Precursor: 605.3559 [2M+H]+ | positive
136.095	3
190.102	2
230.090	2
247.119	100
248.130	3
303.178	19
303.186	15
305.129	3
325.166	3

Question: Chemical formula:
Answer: C16H22N4O2
Question: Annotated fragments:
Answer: 247.119 C12H15N4O2+
Question: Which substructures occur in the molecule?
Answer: amide, lactam
Question: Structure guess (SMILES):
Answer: CC(C)(C)N1CC(C(=O)Nc2nccnc2C2CC2)CC1=O
Question: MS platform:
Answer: Bruker timsTOF Pro 2
Question: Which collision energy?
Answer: 40 eV
